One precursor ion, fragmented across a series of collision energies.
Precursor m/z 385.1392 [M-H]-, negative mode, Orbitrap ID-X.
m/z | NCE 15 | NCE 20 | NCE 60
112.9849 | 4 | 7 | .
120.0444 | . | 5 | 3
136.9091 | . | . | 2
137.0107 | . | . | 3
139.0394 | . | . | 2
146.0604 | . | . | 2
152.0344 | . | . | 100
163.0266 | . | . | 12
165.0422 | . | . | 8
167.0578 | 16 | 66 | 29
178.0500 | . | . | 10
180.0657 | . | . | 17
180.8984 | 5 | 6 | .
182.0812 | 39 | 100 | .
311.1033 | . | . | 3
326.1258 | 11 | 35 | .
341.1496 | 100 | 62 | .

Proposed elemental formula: C20H22N2O6
Annotated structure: COc1cc(N2CC(CNC(=O)c3ccccc3)OC2=O)cc(OC)c1OC
